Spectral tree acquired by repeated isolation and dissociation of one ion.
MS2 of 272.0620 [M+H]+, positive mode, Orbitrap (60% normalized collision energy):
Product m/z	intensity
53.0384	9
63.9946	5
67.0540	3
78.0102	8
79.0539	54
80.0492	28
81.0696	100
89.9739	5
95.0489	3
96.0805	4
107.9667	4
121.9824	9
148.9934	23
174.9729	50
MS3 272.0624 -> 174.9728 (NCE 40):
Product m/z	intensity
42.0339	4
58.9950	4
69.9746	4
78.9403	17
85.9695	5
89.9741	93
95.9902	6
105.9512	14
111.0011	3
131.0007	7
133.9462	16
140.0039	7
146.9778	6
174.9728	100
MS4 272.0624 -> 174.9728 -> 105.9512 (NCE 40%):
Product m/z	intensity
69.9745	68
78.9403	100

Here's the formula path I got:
C11H15ClN3OS+ -(C6H11N)-> C5H4ClN2OS+
Formula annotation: C11H14ClN3OS. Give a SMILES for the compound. Cc1nsc(NC(=O)N2CC3CCCC32)c1Cl. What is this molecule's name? N-(4-chloro-3-methyl-1,2-thiazol-5-yl)-6-azabicyclo[3.2.0]heptane-6-carboxamide.
